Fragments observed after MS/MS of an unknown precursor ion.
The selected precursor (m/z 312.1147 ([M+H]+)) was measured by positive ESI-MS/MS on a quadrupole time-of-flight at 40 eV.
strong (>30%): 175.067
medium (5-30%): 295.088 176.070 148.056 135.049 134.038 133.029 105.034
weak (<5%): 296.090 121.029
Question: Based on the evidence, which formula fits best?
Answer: C17H14FN3O2
Question: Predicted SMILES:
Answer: NC(=O)c1ccccc1OCc1ccn(-c2cccc(F)c2)n1
